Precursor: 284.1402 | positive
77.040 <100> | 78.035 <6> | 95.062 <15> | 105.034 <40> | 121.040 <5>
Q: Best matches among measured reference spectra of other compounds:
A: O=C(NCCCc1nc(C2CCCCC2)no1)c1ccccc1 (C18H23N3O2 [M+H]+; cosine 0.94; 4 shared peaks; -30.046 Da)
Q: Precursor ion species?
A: [M+H]+
Q: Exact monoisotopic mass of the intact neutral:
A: 283.1321
Q: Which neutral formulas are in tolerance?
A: C11H20F3N3S (-0.3 ppm), C13H18FN3O3 (-1.0 ppm), C16H17N3O2 (+3.0 ppm); 20 CHNOPSFCl formulas within 10 ppm
Q: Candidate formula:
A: C16H17N3O2
Q: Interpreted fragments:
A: 121.040 C6H5N2O+; 105.034 C7H5O+; 95.062 C5H7N2+; 78.035 C5H4N+; 77.040 C6H5+
Q: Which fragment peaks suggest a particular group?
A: 105.034 = benzoyl; 77.040 = phenyl
Q: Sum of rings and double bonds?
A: 10
Q: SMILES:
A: O=C(CCCNC(=O)c1ccccc1)Nc1cccnc1
Q: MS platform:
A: Bruker timsTOF Pro 2
Q: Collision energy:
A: 60 eV
Q: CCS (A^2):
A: 172.7
